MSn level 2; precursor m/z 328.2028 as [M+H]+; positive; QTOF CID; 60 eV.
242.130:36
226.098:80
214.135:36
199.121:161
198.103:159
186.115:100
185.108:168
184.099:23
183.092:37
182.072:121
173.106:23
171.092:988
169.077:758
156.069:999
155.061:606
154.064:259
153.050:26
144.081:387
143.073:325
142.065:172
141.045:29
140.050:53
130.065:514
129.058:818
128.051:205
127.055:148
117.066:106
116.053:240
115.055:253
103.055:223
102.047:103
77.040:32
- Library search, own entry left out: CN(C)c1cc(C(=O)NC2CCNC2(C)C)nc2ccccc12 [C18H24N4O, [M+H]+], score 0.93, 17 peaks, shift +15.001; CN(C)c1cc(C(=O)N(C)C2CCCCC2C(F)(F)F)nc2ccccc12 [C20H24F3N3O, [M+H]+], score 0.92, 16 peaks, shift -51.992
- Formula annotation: C19H25N3O2
- Structure, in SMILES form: CCC1(C)COCCN1C(=O)c1cc(N(C)C)c2ccccc2n1
